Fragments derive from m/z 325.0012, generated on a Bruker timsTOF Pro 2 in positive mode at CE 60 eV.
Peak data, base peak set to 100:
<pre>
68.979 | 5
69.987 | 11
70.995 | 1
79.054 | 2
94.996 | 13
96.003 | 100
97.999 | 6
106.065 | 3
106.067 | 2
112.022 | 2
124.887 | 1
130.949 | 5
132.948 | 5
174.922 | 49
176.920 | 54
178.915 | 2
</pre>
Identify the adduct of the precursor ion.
[M+H]+
Neutral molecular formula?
C13H13BrN2OS
Putative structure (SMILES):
NC(=O)C(NCc1csc(Br)c1)c1ccccc1
